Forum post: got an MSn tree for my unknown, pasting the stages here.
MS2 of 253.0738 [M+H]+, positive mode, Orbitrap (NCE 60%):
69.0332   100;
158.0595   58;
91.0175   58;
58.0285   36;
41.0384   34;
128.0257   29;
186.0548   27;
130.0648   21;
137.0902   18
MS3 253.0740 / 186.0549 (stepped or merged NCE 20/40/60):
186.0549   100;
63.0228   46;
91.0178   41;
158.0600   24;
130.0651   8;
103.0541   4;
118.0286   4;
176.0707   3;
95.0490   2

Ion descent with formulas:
C12H14ClN2O2+, minus CH6ClN gives C11H8NO2+
1. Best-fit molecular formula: C12H13ClN2O2
2. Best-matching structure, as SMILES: CNC(=O)c1ccc(Cl)c(NC(=O)C2CC2)c1
